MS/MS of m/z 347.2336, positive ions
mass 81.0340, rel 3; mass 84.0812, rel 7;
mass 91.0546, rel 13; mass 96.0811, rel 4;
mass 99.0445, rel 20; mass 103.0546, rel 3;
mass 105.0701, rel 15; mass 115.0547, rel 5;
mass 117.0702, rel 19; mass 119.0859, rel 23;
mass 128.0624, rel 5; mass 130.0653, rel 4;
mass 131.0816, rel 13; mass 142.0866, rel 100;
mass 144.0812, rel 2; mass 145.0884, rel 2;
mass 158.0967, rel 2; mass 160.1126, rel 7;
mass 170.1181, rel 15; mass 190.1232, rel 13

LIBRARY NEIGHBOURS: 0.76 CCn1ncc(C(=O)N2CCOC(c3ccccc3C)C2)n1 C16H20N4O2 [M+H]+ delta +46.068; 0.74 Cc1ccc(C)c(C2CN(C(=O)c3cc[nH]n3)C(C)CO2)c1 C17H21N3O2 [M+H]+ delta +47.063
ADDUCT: [M+H]+
FORMULA: C20H30N2O3
FRAGMENTS: 170.1181 C9H16NO2+; 142.0866 C7H12NO2+; 119.0859 C9H11+; 117.0702 C9H9+; 99.0445 C5H7O2+
SMILES: Cc1ccccc1C1CN(CCCN2CCC(C(=O)O)CC2)CCO1
INSTRUMENT: Bruker timsTOF Pro 2
COLLISION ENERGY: 60 eV
CCS: 184.5
